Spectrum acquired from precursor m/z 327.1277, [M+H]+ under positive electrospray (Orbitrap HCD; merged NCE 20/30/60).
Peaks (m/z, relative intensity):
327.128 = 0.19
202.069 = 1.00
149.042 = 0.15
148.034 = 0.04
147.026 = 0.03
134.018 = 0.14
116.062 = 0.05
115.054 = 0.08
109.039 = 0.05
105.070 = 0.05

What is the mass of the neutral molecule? 326.1201. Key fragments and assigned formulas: 202.069 C12H12NS+; 109.039 C5H5N2O+. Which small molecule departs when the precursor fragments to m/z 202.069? C5H7N3O. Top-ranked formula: C17H18N4OS. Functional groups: amide, benzene ring, pyrazole, thiazole. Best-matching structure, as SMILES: Cc1sc(CCNC(=O)c2ccnn2C)nc1-c1ccccc1.
